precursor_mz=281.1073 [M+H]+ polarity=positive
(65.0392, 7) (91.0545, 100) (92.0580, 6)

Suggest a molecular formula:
C12H16N4O2S
Annotation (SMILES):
Cc1ccc(S(=O)(=O)N(C)CCn2cnnc2)cc1
MS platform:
Bruker timsTOF Pro 2
Which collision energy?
60 eV
CCS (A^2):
162.8
